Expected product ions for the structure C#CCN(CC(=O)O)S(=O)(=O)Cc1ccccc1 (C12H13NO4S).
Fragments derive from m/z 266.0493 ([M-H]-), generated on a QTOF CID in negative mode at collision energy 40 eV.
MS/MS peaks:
strong (>30%): 79.9567 63.9619
medium (5-30%): 112.0408 155.0158 72.0079 171.0152
weak (<5%): 86.0240
Ion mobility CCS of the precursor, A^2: 157.6
